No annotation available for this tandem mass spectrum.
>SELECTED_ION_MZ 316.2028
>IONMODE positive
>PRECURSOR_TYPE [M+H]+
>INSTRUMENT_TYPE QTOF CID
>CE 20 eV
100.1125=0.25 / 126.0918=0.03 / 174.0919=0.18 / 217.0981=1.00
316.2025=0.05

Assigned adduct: [M+H]+. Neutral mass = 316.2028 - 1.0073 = 315.1955 Da.
18 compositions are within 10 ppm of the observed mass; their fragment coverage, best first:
C18H25N3O2 +2.7 ppm, 100%
C9H27FN7O2P +2.3 ppm, 98%
C8H23F2N9O2 +4.0 ppm, 98%
Scoring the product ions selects C18H25N3O2 (mass error +2.7 ppm, RDBE 8).
With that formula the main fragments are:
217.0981 C12H13N2O2+, loss of C6H13N
174.0919 C11H12NO+, loss of C7H14N2O
126.0918 C7H12NO+, loss of C11H14N2O
100.1125 C6H14N+, loss of C12H12N2O2
Fragments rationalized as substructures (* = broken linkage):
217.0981 *C(=O)NCCN1CCc2ccccc2C1=O
174.0919 *CCN1CCc2ccccc2C1=O
126.0918 *C(=O)N(CC)CC(=C)C
100.1125 *N(CC)CC(=C)C
The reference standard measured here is 3-ethyl-3-(2-methylprop-2-en-1-yl)-1-[2-(1-oxo-1,2,3,4-tetrahydroisoquinolin-2-yl)ethyl]urea, C18H25N3O2, c12ccccc1C(=O)N(CCNC(=O)N(CC)CC(=C)C)CC2.
